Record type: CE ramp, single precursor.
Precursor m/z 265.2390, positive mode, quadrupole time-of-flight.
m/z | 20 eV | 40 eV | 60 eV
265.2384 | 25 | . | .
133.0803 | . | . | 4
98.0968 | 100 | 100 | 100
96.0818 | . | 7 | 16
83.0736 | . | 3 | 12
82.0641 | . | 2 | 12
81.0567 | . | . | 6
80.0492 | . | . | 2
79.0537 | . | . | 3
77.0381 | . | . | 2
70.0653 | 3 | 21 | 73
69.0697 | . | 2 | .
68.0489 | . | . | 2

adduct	[M+H]+
fragments	98.0968 C6H12N+; 96.0818 C6H10N+; 83.0736 C5H9N+; 82.0641 C5H8N+; 70.0653 C4H8N+
formula	C15H28N4
smiles	CCc1c(NC2CCN(C)CC2)cnn1CC(C)C
